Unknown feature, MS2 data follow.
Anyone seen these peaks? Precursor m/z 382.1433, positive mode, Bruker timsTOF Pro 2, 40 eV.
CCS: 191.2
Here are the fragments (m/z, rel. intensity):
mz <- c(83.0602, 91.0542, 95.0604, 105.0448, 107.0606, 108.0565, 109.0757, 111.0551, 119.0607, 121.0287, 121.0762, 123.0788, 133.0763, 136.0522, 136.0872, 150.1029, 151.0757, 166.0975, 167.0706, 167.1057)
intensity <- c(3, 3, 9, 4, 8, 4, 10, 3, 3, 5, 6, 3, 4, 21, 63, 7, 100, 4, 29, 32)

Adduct [M+H]+ -> M = 382.1433 - 1.0073 = 381.1360 Da
Accurate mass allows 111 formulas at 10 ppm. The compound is C17H23N3O5S (+0.5 ppm, 8 rings plus double bonds).
Fragment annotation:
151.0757 C9H11O2+, loss of C8H13N3O3S
136.0872 C7H10N3+, loss of C10H14O5S
136.0522 C6H6N3O+, loss of C11H18O4S
109.0757 C6H9N2+, loss of C11H15NO5S
95.0604 C5H7N2+, loss of C12H17NO5S
Substructure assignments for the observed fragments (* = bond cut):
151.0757 *c1cc(OC)c(OC)cc1C
109.0757 *CC(*)c1cnn(C)c1
95.0604 *C(*)c1cnn(C)c1
Thus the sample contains 4-(4,5-dimethoxy-2-methylbenzenesulfonyl)-2-(1-methyl-1H-pyrazol-4-yl)morpholine (C17H23N3O5S), drawn as COc1cc(C)c(S(=O)(=O)N2CCOC(c3cnn(C)c3)C2)cc1OC.
